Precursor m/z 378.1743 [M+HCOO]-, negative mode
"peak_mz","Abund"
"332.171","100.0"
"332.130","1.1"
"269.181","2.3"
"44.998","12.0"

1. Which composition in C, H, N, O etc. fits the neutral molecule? C19H27NO2S
2. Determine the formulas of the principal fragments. 332.171 C19H26NO2S-
3. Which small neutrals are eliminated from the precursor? CH2O2 (formic acid from the adduct) to 332.171
4. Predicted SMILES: C[S+]([O-])Cc1cccc(NC(=O)C2CCC3CCCCC3C2)c1
5. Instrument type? Orbitrap ID-X
6. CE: 15% (normalized)
